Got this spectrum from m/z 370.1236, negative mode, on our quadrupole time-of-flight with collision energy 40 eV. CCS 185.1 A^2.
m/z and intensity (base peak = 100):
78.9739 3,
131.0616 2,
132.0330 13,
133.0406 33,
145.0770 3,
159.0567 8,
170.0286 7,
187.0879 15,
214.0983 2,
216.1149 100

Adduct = [M-H]-
Neutral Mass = 371.1304
Formula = C19H21N3O3S
Rdbe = 11
Name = 1-(1-phenylmethanesulfonylpiperidin-4-yl)-2,3-dihydro-1H-1,3-benzodiazol-2-one
Smiles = O=c1[nH]c2ccccc2n1C1CCN(S(=O)(=O)Cc2ccccc2)CC1
